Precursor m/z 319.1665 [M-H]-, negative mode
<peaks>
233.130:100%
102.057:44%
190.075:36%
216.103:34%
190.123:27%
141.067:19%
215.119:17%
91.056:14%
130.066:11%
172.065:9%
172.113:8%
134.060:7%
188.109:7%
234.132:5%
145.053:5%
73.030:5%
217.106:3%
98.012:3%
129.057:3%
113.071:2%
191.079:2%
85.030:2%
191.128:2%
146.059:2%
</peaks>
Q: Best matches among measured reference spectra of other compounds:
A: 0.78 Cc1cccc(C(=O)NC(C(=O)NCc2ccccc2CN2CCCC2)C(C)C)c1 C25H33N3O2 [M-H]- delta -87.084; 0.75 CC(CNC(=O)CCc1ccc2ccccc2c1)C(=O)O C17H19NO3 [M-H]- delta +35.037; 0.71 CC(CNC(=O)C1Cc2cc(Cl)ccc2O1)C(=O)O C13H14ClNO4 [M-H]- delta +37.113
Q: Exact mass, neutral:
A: 320.1736
Q: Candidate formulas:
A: C17H24N2O4 (+0.5 ppm), C10H24N8O2S (-1.6 ppm), C14H25FN2O5 (-3.0 ppm), C12H25ClN6O2 (+3.2 ppm); 26 CHNOPSFCl formulas within 10 ppm
Q: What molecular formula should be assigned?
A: C17H24N2O4
Q: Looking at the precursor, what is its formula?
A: C17H23N2O4-
Q: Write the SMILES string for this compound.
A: Cc1cccc(C(=O)NC(C(=O)NCC(C)C(=O)O)C(C)C)c1
Q: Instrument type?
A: Bruker timsTOF Pro 2
Q: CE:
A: 40 eV
Q: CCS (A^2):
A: 178.4
